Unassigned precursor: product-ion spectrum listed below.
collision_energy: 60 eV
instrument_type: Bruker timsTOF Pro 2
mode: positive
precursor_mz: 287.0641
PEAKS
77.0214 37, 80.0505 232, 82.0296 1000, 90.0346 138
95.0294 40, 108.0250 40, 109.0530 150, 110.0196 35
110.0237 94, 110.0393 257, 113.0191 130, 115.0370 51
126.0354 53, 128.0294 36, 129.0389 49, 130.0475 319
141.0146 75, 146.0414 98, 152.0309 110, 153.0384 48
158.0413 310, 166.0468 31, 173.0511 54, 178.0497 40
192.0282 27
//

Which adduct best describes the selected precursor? [M+H]+. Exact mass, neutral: 286.0565. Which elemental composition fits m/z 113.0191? C6H3F2+. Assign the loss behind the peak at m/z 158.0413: C5H4FNO2. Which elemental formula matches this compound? C12H9F3N2O3. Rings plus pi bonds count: 8. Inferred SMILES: O=C(Cc1ccon1)Nc1ccc(O)c(C(F)(F)F)c1.
